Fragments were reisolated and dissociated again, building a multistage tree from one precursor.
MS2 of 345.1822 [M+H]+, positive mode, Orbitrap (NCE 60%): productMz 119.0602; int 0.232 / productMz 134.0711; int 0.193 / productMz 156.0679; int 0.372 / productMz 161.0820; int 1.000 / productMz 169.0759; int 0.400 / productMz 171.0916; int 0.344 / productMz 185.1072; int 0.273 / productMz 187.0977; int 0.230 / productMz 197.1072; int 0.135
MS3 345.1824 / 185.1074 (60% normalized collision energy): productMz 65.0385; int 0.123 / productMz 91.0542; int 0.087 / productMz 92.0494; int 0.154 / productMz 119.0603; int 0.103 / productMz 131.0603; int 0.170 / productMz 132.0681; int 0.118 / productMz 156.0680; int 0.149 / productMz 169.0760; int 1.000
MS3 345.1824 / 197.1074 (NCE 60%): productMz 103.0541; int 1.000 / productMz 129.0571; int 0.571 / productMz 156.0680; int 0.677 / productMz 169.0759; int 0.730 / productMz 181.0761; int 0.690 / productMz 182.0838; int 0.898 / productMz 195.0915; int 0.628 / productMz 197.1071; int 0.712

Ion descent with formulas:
C20H21N6+, minus C8H8N4 gives C12H13N2+
C20H21N6+, minus C7H8N4 gives C13H13N2+
- Proposed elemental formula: C20H20N6
- Structure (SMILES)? c12ccccc1n(C1CN(c3cc(C)nc4ccnn34)C1)c(C1CC1)n2
